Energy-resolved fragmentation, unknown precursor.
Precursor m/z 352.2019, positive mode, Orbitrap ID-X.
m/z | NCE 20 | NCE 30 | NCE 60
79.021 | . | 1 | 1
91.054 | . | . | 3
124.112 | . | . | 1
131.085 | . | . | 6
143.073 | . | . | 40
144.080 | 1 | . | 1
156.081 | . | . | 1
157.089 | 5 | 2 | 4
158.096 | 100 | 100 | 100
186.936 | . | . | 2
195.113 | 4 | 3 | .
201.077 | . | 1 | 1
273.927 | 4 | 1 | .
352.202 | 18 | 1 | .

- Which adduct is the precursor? [M+H]+
- Empirical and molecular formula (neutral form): C21H25N3O2
- Top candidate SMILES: Cc1cccc2c(CCN3C(=O)C4CC5CCCCC5N4C3=O)c[nH]c12
